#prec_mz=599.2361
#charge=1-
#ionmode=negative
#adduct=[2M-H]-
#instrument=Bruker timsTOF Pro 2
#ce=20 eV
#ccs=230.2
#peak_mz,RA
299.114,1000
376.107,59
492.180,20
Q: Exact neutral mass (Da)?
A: 300.1222
Q: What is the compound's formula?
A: C15H16N4O3
Q: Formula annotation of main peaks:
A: 299.114 C15H15N4O3-
